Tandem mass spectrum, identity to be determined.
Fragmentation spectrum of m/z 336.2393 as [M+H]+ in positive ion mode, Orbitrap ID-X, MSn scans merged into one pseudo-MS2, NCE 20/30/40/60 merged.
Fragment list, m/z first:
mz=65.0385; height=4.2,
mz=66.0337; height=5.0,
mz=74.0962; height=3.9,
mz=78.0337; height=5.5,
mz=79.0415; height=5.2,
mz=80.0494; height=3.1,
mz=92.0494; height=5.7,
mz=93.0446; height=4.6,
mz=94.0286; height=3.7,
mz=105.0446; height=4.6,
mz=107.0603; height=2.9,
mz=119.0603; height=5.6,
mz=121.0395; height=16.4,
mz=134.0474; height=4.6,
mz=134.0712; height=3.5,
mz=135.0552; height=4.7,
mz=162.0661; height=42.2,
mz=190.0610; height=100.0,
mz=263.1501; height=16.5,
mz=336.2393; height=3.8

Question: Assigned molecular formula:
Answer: C17H29N5O2
Question: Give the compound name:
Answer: N'-(5-{[(diethylamino)carbonyl]amino}-2,6-dimethyl-3-pyridinyl)-N,N-diethylurea
Question: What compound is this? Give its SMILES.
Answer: CCN(CC)C(=O)Nc1cc(NC(=O)N(CC)CC)c(C)nc1C
